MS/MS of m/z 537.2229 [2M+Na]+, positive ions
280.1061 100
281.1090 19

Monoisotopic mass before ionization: 257.1164. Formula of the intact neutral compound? C14H15N3O2. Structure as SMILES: Cn1ccc(C(=O)NC2c3ccccc3CC2O)n1. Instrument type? Bruker timsTOF Pro 2. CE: 60 eV. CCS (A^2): 239.7.
